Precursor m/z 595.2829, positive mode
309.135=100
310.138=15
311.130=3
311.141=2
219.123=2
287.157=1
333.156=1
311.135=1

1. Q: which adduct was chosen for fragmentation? [2M+Na]+
2. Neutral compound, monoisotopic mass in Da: 286.1463
3. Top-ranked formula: C12H22N4O2S
4. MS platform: Bruker timsTOF Pro 2
5. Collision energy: 40 eV
6. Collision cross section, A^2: 236.8
